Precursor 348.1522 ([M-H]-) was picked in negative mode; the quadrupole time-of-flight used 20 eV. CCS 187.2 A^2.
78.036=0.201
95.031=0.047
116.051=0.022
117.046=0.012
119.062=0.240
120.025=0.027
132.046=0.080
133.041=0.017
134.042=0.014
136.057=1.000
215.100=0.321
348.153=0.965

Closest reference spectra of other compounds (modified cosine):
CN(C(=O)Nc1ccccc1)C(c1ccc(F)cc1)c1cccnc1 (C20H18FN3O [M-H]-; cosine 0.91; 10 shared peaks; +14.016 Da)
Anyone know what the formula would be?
C21H20FN3O
Peak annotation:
215.100 C13H12FN2-, 136.057 C8H7FN-, 119.062 C7H7N2-
Give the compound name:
3-[(4-fluorophenyl)(pyridin-3-yl)methyl]-3-methyl-1-(2-methylphenyl)urea
Top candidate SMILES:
Cc1ccccc1NC(=O)N(C)C(c1ccc(F)cc1)c1cccnc1
